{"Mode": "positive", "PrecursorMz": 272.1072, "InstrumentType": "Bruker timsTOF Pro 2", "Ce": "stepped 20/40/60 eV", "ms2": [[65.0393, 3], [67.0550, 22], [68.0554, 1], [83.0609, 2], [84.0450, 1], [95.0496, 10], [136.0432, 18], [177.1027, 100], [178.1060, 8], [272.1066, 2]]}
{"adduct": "[M+H]+", "formula": "C11H17N3O3S", "smiles": "o1nc(C(C)(C)NS(C)(=O)=O)nc1C1CC=CC1"}
